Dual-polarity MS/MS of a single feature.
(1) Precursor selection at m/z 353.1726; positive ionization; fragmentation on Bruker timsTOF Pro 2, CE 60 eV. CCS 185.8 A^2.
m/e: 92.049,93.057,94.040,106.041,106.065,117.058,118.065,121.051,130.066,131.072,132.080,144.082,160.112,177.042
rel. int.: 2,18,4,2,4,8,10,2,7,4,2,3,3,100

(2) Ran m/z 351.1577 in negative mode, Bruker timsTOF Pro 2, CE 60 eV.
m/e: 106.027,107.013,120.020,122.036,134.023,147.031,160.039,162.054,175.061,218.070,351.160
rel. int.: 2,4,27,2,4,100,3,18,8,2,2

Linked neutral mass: 352.1653 from 353.1726 as [M+H]+; 352.1650 from 351.1577 as [M-H]-
Which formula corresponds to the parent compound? C18H20N6O2. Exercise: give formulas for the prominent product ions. from the [M+H]+ precursor, 177.042 C7H5N4O2+; 130.066 C9H8N+; 118.065 C8H8N+; 117.058 C8H7N+; 93.057 C6H7N+. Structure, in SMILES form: Cn1nc(C(=O)N2CCCC2CCc2ccccn2)c2nc[nH]c(=O)c21.
